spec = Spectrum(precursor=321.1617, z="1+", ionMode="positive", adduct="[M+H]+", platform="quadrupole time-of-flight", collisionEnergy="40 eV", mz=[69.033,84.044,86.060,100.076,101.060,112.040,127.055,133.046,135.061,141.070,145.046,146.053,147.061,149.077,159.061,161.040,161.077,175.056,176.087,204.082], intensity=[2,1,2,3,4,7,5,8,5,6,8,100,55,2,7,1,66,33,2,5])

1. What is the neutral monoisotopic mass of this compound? 320.1536
2. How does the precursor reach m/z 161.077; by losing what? C6H12N2O3
3. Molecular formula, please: C17H21FN2O3
4. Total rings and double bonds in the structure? 8
5. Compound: methyl 4-{[4-(4-fluorophenyl)-1,2,3,6-tetrahydropyridine-1-carbonyl]amino}butanoate
6. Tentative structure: COC(=O)CCCNC(=O)N1CC=C(c2ccc(F)cc2)CC1
